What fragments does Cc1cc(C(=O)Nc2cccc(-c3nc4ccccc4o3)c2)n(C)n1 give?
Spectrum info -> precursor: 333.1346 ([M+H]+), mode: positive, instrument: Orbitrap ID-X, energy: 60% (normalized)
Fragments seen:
M/Z|rel. int.|ion
56.0494|21|
65.0384|6|
97.0758|100|C5H9N2+
123.0551|92|C6H7N2O+
194.0600|22|C13H8NO+
209.0711|18|C13H9N2O+
212.0706|9|
237.0659|93|C14H9N2O2+
